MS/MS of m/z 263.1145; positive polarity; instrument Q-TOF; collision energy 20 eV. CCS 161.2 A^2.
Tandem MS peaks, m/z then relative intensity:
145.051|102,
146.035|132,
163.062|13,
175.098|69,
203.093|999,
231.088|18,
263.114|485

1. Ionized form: [M+H]+
2. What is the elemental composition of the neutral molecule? C12H14N4O3
3. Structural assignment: COC(=O)C(C)(C)NC(=O)c1ccnc2[nH]cnc12
